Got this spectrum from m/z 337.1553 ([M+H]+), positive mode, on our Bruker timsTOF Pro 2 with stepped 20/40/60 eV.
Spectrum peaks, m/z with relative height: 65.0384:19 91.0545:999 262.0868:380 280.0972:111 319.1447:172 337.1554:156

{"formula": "C20H20N2O3", "smiles": "c1cccc(Cn2cc(C(=O)NCC(C)O)c(=O)c3ccccc32)c1", "name": "1-benzyl-N-(2-hydroxypropyl)-4-oxo-1,4-dihydroquinoline-3-carboxamide"}
